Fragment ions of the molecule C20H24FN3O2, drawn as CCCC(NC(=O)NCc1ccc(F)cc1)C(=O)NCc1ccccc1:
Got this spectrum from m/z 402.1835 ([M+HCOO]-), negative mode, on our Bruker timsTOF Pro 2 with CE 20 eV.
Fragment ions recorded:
peak(205.135, 100)
peak(356.179, 62)
peak(231.113, 6)
Ion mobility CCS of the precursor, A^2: 198.3
